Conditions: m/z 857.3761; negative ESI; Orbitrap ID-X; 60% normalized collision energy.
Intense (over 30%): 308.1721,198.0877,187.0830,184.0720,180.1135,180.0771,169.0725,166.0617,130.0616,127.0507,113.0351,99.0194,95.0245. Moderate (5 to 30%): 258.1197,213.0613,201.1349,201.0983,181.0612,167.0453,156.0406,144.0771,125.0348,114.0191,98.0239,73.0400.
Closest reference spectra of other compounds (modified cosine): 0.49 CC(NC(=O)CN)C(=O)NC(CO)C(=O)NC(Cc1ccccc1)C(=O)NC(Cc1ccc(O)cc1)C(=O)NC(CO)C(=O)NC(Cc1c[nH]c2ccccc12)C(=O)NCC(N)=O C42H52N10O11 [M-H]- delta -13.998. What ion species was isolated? [M-H]-. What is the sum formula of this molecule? C33H54N12O15. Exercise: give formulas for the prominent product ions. 198.0877 C8H12N3O3-; 187.0830 C6H11N4O3-; 184.0720 C7H10N3O3-; 180.1135 C9H14N3O-; 180.0771 C8H10N3O2-; 169.0725 C6H9N4O2-; 130.0616 C4H8N3O2-; 127.0507 C5H7N2O2-. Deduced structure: CC(NC(=O)C1CCC(=O)N1)C(=O)NC(CCCCN)C(=O)NC(CO)C(=O)NC(CCC(N)=O)C(=O)NCC(=O)NCC(=O)NC(CO)C(=O)NC(CC(N)=O)C(=O)O. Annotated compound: Nonathymulin.
